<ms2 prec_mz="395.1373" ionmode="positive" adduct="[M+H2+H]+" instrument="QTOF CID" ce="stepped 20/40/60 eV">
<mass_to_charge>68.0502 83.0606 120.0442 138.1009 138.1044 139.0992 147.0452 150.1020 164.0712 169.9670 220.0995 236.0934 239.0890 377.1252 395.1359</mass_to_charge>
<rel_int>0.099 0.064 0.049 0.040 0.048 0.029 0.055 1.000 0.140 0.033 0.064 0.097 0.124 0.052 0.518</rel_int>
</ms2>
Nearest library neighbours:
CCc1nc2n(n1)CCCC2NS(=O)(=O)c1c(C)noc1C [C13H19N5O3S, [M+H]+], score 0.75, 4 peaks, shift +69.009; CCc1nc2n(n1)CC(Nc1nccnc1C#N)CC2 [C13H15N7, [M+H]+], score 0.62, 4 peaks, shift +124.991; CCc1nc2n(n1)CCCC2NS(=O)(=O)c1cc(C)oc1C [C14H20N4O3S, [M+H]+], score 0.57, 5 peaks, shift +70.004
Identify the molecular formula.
C17H20N4O5S
Does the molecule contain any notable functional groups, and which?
lactam, sulfonamide, benzene ring, pyrazole
Structure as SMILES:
CCn1nccc1N1CCCC(NS(=O)(=O)c2ccc3c(c2)OCO3)C1=O
